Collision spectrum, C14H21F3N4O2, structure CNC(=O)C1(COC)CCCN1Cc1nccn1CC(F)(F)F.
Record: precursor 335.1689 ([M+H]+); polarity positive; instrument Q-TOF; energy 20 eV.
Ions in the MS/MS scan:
# s, 30-100%
185.129; 276.132; 335.170
# m, 5-30%
114.092; 153.103; 163.048; 303.143
# w, 0-5%
304.131
